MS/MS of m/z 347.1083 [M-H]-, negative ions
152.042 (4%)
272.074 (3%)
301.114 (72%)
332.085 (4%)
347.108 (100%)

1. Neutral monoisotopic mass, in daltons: 348.1144
2. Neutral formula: C17H20N2O4S
3. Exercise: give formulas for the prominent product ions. 332.085 C16H16N2O4S-, 152.042 C7H8N2S-
4. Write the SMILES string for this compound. COc1cc(C(=O)Nc2nc3c(s2)CCCC3)cc(OC)c1OC
5. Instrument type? Orbitrap ID-X
6. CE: NCE 20
